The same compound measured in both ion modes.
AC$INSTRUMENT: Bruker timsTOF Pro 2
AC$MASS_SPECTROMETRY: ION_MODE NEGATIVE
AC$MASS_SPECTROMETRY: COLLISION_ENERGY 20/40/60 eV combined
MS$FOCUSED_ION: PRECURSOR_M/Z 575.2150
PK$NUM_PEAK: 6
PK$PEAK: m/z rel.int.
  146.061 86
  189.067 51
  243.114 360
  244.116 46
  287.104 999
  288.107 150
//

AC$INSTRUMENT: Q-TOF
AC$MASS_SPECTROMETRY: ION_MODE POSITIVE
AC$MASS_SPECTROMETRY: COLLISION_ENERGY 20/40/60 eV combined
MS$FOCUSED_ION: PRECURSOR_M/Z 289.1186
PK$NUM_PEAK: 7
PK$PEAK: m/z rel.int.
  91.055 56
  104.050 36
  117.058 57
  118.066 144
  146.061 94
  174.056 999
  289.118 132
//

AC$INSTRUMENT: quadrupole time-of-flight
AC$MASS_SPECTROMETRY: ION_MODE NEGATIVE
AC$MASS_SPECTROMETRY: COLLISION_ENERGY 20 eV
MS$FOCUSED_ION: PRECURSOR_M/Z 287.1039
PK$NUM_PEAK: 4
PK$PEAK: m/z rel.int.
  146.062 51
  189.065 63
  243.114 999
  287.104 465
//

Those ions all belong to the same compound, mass 288.1111 from 575.2150 as [2M-H]-; 288.1113 from 289.1186 as [M+H]+; 288.1112 from 287.1039 as [M-H]-.
Q: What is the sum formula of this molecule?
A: C15H16N2O4
Q: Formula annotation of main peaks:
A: from the [M-H]- precursor, 243.114 C14H15N2O2-, 146.062 C9H8NO-
Q: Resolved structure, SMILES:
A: O=C1CCc2cc(C(=O)N3CCC(C(=O)O)C3)ccc2N1
